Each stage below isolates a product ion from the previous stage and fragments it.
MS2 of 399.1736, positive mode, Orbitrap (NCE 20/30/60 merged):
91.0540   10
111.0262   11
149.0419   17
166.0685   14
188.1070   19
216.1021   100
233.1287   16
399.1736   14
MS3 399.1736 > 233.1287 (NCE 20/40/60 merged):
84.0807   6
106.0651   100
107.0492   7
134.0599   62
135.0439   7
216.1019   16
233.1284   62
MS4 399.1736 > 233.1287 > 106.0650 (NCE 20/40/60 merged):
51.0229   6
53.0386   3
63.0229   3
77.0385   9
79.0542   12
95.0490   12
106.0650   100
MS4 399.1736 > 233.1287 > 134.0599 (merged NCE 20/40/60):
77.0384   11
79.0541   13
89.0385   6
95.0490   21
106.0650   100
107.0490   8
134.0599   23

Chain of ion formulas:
C22H27N2O3S+ -(C9H10OS)-> C13H17N2O2+ -(C6H9NO2)-> C7H8N+
C22H27N2O3S+ -(C9H10OS)-> C13H17N2O2+ -(C5H9NO)-> C8H8NO+
- In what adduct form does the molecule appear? [M+H]+
- State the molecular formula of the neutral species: C22H26N2O3S
- What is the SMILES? CC1(CNC(=O)c2ccc(CN3CCCCC3=O)cc2)OCCc2sccc21
- Which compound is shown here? N-({4-methyl-4H,6H,7H-thieno[3,2-c]pyran-4-yl}methyl)-4-[(2-oxopiperidin-1-yl)methyl]benzamide
